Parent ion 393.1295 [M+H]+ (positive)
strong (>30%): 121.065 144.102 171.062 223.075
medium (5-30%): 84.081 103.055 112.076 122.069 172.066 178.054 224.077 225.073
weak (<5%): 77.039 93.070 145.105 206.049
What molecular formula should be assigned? C16H22F2N2O5S
Which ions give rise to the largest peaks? 178.054 C6H12NO3S+; 171.062 C9H9F2O+; 144.102 C7H14NO2+; 121.065 C8H9O+; 103.055 C8H7+
Class-specific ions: 84.081 = tetrahydropyridinium (piperidine type), 77.039 = phenyl
Enter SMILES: COC(=O)C1CCN(S(=O)(=O)NC(C)c2ccc(OC(F)F)cc2)CC1
Can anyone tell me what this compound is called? methyl 1-({1-[4-(difluoromethoxy)phenyl]ethyl}sulfamoyl)piperidine-4-carboxylate
Instrument: Bruker timsTOF Pro 2
CE: 20/40/60 eV combined
CCS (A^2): 177.9
